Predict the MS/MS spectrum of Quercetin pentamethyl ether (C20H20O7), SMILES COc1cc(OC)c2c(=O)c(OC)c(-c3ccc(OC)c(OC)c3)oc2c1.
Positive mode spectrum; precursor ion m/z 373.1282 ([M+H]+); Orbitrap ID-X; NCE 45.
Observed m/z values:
strong (>30%): 312.0991 [C18H16O5+] 357.0964 [C19H17O7+]
medium (5-30%): 343.0809 [C18H15O7+] 373.1279 [C20H21O7+] 340.0938 [C19H16O6+] 327.0861 [C18H15O6+] 358.1041 [C19H18O7+] 329.1016 [C18H17O6+] 339.0860 [C19H15O6+] 315.0862 [C17H15O6+] 297.0759 [C17H13O5+] 325.0704 [C18H13O6+]
